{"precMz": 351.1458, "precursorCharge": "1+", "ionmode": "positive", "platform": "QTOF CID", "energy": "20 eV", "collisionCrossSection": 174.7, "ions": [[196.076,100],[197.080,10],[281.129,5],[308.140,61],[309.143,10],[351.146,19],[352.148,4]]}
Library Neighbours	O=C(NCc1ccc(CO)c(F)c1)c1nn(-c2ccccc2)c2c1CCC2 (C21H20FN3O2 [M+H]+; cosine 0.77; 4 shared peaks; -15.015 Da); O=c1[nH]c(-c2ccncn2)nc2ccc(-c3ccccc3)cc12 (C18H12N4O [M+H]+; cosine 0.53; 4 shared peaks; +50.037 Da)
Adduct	[M+H]+
Candidate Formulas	C10H20FN8O3P (+1.5 ppm), C19H18N4O3 (+1.8 ppm), C11H19F5N4O3 (+2.3 ppm), C13H20F2N4O5 (-4.7 ppm); 75 CHNOPSFCl formulas within 10 ppm
Formula	C19H18N4O3
Fragments	281.129 C17H17N2O2+; 196.076 C13H10NO+
Smiles	Cc1c(C(=O)N2CCOC(c3ncon3)C2)cccc1-c1ccccn1
